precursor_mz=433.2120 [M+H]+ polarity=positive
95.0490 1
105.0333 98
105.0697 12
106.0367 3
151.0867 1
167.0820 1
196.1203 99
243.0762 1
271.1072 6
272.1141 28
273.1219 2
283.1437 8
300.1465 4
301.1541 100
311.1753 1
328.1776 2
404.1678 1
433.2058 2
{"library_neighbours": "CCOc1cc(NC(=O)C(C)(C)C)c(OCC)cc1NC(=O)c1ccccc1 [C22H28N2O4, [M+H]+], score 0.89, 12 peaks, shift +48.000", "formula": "C26H28N2O4", "fragments": "301.1541 C17H21N2O3+, 272.1141 C15H16N2O3+, 196.1203 C10H16N2O2+, 105.0697 C8H9+, 105.0333 C7H5O+", "smiles": "CCOc1cc(NC(=O)c2ccccc2)c(OCC)cc1NC(=O)CCc1ccccc1", "instrument": "Orbitrap ID-X", "collision_energy": "30% (normalized)"}
